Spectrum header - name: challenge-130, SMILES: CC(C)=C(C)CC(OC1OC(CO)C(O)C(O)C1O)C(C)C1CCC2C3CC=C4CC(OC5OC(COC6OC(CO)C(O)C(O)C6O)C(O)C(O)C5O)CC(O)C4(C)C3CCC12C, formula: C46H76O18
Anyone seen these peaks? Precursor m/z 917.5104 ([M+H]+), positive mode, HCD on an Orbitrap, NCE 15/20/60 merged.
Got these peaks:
m/z,abundance,annotation
85.028,42,C4H5O2+
95.085,29,
145.049,31,C6H9O4+
157.101,47,
159.117,21,
255.211,53,
275.149,78,C13H23O6+
325.113,22,C12H21O10+
377.321,93,
395.331,35,
413.342,29,
557.384,100,C34H53O6+
